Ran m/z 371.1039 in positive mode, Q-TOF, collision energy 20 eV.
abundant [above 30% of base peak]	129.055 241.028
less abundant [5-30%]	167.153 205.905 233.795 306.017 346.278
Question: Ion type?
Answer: [M+H]+
Question: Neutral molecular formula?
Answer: C17H17F3N2O2S
Question: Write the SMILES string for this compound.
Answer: NC(=O)C1CN(Cc2ccc(-c3ccc(C(F)(F)F)cc3)s2)CCO1
